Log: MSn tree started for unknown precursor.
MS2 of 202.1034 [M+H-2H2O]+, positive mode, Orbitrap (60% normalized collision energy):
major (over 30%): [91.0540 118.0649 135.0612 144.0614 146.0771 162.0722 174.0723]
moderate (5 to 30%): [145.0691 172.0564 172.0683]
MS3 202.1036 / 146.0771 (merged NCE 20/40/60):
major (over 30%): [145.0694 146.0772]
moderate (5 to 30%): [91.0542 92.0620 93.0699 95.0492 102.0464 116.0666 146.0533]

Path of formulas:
C11H13BNO2+, minus C3H4O gives C8H9BNO+
{"formula": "C11H16BNO4", "class": "Benzenoids / Phenol ethers", "name": "Epetraborole", "smiles": "OCCCOc1cccc2c1B(O)OC2CN"}
